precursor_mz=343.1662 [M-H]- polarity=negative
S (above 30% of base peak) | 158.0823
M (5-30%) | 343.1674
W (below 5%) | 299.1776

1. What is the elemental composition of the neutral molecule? C19H24N2O4
2. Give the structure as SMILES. c1cccc2c1c(CC(=O)N(CC(=O)O)C1CCOCC1)cn2CC
3. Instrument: Bruker timsTOF Pro 2
4. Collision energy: 20 eV
5. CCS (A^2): 186.2
